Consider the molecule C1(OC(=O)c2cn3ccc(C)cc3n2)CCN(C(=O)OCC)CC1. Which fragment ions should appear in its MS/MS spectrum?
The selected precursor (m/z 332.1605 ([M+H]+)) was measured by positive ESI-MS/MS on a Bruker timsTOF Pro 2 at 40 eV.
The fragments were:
m/z (Th)   Relative
84.0808    56
112.1122   8
128.0712   27
131.0609   7
156.1019   2
159.0559   100
177.0662   7
Collision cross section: 174.1
